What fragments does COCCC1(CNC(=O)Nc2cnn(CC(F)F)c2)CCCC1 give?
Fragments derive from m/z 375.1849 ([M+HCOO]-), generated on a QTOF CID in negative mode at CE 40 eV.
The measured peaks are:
  peak_mz rel. int.
 329.1821         3
 146.0533       100
 106.0447         2
 106.0411        11
  81.0368         3
  81.0333        17
CCS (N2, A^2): 192.6
